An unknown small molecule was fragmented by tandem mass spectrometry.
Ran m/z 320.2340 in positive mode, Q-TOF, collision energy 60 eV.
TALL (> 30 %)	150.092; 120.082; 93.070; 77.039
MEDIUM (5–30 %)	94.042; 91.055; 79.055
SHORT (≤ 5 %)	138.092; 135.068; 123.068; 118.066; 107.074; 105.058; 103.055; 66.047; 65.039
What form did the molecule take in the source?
[M+H]+
Molecular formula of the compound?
C18H29N3O2
Top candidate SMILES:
COc1c(C)cnc(CN(C)C(=O)NC2CCCCCC2)c1C
